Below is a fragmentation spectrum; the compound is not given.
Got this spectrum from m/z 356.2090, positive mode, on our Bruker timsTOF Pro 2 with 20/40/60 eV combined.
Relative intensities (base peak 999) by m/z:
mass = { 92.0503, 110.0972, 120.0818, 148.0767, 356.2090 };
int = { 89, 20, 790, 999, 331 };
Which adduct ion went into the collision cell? [M+H]+
Provide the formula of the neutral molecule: C19H25N5O2
Tentative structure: Cn1c(C2C(C3CC3)CCN2C(=O)CCCc2ccccn2)n[nH]c1=O
Common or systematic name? 3-{3-cyclopropyl-1-[4-(pyridin-2-yl)butanoyl]pyrrolidin-2-yl}-4-methyl-4,5-dihydro-1H-1,2,4-triazol-5-one
